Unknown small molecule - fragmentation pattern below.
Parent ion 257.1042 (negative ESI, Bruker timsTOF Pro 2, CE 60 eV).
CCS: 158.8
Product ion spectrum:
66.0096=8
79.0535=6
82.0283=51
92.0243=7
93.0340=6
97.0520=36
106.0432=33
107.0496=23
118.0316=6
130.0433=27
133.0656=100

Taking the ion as [M-H]-, the neutral mass is 257.1042 + 1.0073 = 258.1115 Da.
Elemental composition C13H14N4O2 (-0.8 ppm, RDBE 9), picked from 19 formulas within 10 ppm.
Going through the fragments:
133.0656 C9H9O-, loss of C4H4N4O
118.0316 C7H4NO-, loss of C6H9N3O
107.0496 C7H7O-, loss of C6H6N4O
97.0520 C3H5N4-, loss of C10H8O2
93.0340 C6H5O-, loss of C7H8N4O
82.0283 C4H4NO-, loss of C9H9N3O
79.0535 C6H7-, loss of C7H6N4O2
66.0096 C2N3-, loss of C11H13NO2
Fragments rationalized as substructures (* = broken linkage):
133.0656 *C1CCOc2ccccc21
107.0496 *COc1ccccc1*
97.0520 *Nc1ncnn1C
93.0340 *Oc1ccccc1*
What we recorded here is N-(1-methyl-1H-1,2,4-triazol-5-yl)-3,4-dihydro-2H-1-benzopyran-4-carboxamide, with formula C13H14N4O2 and SMILES Cn1ncnc1NC(=O)C1CCOc2ccccc21.
